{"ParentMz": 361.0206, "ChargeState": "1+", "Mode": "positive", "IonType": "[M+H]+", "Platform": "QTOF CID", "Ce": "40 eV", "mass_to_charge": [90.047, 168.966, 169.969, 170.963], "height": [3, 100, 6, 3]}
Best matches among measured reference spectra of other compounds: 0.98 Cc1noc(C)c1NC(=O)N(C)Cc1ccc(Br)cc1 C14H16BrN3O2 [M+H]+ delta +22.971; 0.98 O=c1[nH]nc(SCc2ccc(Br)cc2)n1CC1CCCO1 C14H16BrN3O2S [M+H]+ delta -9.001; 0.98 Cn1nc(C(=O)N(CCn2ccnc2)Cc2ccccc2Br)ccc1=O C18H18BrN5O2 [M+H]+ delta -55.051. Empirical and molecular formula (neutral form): C13H17BrN2O3S. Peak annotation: 168.966 C7H6Br+. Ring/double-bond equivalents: 6. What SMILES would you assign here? NC1CCN(C(=O)CS(=O)(=O)Cc2ccc(Br)cc2)C1. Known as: 1-[(3R)-3-aminopyrrolidin-1-yl]-2-[(4-bromophenyl)methanesulfonyl]ethan-1-one.
